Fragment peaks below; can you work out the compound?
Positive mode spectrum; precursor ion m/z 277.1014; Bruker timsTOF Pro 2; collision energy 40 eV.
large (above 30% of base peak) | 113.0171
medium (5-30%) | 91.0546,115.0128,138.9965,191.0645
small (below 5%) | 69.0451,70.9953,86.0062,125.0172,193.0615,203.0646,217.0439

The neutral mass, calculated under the [M+H]+ assumption, is 277.1014 - 1.0073 = 276.0941 Da.
36 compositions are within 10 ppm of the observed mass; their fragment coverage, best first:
C14H16N2O2S +3.2 ppm, 96%
C7H13FN8OS +8.8 ppm, 96%
C9H14F2N6S -10.0 ppm, 92%
C11H17FN2O3S -1.0 ppm, 78%
Rather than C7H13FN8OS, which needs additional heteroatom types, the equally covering C14H16N2O2S is selected (+3.2 ppm, RDBE 8).
Assign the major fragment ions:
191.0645 C10H11N2S+, loss of C4H6O2
138.9965 C5H3N2OS+, loss of C9H14O
125.0172 C5H5N2S+, loss of C9H12O2
113.0171 C4H5N2S+, loss of C10H12O2
91.0546 C7H7+, loss of C7H10N2O2S; benzyl/tropylium
86.0062 C3H4NS+, loss of C11H13NO2
Cleaved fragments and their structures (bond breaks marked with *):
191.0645 *Nc1nc(Cc2ccccc2)cs1
113.0171 *Cc1csc(N*)n1
91.0546 *Cc1ccccc1
86.0062 *c1csc(*)n1
Final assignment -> N-(4-benzyl-1,3-thiazol-2-yl)-3-methoxypropanamide, C14H16N2O2S, c1(Cc2ccccc2)csc(NC(=O)CCOC)n1
